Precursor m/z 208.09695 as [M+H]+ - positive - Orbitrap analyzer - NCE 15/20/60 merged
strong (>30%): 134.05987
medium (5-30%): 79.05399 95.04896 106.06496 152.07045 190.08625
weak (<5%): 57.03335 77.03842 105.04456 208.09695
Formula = C11H13NO3
Rdbe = 6
Smiles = CCC(=O)Nc1c(C)cccc1C(=O)O
